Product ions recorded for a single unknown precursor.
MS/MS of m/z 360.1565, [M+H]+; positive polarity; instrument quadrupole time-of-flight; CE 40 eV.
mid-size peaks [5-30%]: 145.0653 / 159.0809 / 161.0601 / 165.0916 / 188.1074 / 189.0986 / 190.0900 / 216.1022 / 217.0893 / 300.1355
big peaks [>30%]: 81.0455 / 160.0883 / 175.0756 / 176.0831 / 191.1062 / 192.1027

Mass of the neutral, [M+H]+ basis: 360.1565 - 1.0073 = 359.1492 Da
10 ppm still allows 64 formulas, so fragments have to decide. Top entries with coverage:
C15H22FN3O6 -0.1 ppm, 98%
C18H21N3O5 +3.1 ppm, 98%
C16H23F2N3O2S +3.7 ppm, 100%
C16H18FN7O2 -3.8 ppm, 100%
C12H22N7O4P +5.9 ppm, 100%
Rather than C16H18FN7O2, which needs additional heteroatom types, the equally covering C18H21N3O5 is selected (+3.1 ppm, RDBE 10).
Fragment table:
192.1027 C11H14NO2+, loss of C7H8N2O3
191.1062 C12H15O2+, loss of C6H7N3O3
176.0831 C9H10N3O+, loss of C9H12O4
175.0756 C11H11O2+, loss of C7H11N3O3
165.0916 C10H13O2+, loss of C8H9N3O3
160.0883 C9H10N3+, loss of C9H12O5
159.0809 C11H11O+, loss of C7H11N3O4
145.0653 C10H9O+, loss of C8H13N3O4
81.0455 C4H5N2+, loss of C14H17NO5
Fragments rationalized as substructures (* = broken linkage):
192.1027 *C1c2cc(OC)c(OC)cc2CCN1*
165.0916 *CCc1cc(OC)c(OC)cc1*
81.0455 *Cn1cccn1
Solution: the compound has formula C18H21N3O5 and SMILES COc1cc2c(cc1OC)C(CC(=O)O)N(C(=O)Cn1cccn1)CC2.
